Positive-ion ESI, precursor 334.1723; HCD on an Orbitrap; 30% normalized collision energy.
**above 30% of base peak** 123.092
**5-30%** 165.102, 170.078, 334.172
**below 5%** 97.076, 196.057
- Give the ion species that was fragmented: [M+H]+
- From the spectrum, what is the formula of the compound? C18H21F2N3O
- Write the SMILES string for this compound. c1cc(F)c2c(c1F)CCN(C(=O)CC(C)c1c(C)n[nH]c1C)C2
